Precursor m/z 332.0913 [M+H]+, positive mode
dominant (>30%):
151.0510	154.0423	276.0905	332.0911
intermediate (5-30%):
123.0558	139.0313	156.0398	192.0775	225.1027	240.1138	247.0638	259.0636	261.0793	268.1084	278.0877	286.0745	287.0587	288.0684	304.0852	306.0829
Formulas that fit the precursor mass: C15H14ClN5O2 (+1.3 ppm), C10H19F2N3O3S2 (+1.3 ppm), C13H18NO7P (+5.8 ppm), C11H20F2NO4PS (+6.5 ppm), C10H11F6N5O (-8.3 ppm); 75 CHNOPSFCl formulas within 10 ppm. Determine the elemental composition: C15H14ClN5O2. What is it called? N-[2-(2-chlorophenyl)ethyl]-6-methyl-4-oxo-4H,5H-[1,2,3]triazolo[1,5-a]pyrazine-3-carboxamide. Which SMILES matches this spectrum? Cc1cn2nnc(C(=O)NCCc3ccccc3Cl)c2c(=O)[nH]1. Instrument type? Bruker timsTOF Pro 2. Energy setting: 20 eV. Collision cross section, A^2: 171.9.
